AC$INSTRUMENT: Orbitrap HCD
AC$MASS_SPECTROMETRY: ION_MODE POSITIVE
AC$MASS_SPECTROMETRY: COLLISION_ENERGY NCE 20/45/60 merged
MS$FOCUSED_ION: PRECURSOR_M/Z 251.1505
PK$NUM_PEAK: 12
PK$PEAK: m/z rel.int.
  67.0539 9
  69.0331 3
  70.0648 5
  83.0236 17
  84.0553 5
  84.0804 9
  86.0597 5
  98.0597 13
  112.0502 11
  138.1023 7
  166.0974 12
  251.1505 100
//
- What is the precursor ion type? [M+H]+
- What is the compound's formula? C12H18N4O2
- Can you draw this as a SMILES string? Cc1nnc(N2CCCC(N3CCCC3=O)C2)o1
